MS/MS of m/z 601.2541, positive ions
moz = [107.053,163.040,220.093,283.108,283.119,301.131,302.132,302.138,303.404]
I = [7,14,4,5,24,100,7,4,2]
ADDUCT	[2M+H]+
FORMULA	C15H16N4O3
FRAGMENTS	301.131 C15H17N4O3+; 283.119 C15H15N4O2+; 163.040 C9H7O3+
SMILES	Cc1cc(C(=O)O)ccc1C(=O)N1CCCn2nncc2C1
NAME	3-methyl-4-{4H,5H,6H,7H,8H-[1,2,3]triazolo[1,5-a][1,4]diazepine-5-carbonyl}benzoic acid
INSTRUMENT	Bruker timsTOF Pro 2
COLLISION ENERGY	60 eV
CCS	254.2
